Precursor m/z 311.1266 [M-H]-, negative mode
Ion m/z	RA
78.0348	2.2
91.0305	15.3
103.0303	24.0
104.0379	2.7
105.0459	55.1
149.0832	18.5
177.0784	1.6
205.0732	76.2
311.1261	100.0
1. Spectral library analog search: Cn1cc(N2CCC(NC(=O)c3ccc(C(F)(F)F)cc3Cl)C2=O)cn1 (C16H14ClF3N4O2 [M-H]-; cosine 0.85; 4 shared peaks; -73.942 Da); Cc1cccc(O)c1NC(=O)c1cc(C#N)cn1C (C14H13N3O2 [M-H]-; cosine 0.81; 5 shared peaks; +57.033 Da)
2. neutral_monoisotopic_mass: 312.1335
3. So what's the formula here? C15H16N6O2
4. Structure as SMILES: n1(C)cc(N2CCC(NC(=O)c3cc(C#N)cn3C)C2=O)cn1
5. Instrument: Bruker timsTOF Pro 2
6. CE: stepped 20/40/60 eV
7. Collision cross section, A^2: 180.6
